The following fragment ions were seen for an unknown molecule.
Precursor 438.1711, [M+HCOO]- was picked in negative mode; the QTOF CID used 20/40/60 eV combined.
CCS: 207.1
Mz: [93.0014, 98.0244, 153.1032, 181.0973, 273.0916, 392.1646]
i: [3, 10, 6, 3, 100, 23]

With [M+HCOO]- as the ion type, we get M = 438.1711 - 44.9982 = 393.1729.
Accurate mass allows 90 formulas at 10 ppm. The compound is C19H27N3O4S (+1.7 ppm, 8 rings plus double bonds).
Main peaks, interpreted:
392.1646 C19H26N3O4S-, loss of formic acid from the adduct (CH2O2)
273.0916 C11H17N2O4S-, loss of C9H11NO2
181.0973 C9H13N2O2-, loss of C11H15NO4S
153.1032 C8H13N2O-, loss of C12H15NO5S
98.0244 C4H4NO2-, loss of C16H24N2O4S
Annotation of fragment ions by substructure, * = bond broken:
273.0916 *C(=O)CC(*)C(=O)NC1CCN(S(=O)(=O)CC)CC1
Compound: N-[1-(ethanesulfonyl)piperidin-4-yl]-1-(4-methylphenyl)-5-oxopyrrolidine-3-carboxamide. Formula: C19H27N3O4S. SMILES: CCS(=O)(=O)N1CCC(NC(=O)C2CC(=O)N(c3ccc(C)cc3)C2)CC1.
